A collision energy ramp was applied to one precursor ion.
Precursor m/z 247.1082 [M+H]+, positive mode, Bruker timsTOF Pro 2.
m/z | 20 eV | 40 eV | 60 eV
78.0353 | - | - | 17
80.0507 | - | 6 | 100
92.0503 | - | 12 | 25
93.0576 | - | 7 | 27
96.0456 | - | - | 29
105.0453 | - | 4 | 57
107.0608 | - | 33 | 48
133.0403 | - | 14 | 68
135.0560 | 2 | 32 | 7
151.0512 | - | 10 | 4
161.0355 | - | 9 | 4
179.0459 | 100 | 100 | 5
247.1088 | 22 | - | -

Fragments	179.0459 C8H7N2O3+; 151.0512 C7H7N2O2+; 135.0560 C7H7N2O+; 133.0403 C7H5N2O+; 107.0608 C6H7N2+; 105.0453 C6H5N2+
Formula	C13H14N2O3
Smiles	O=C(O)c1ccc2c(c1)[nH]c(=O)n2C1CCCC1
